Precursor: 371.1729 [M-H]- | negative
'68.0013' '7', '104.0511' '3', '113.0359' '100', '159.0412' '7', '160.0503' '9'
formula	C19H24N4O4
smiles	COCc1nc(C2CCCCCN2C(=O)c2cccc(NC(C)=O)c2)no1
name	N-(3-{2-[5-(methoxymethyl)-1,2,4-oxadiazol-3-yl]azepane-1-carbonyl}phenyl)acetamide
instrument	Bruker timsTOF Pro 2
collision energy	60 eV
ccs	187.5
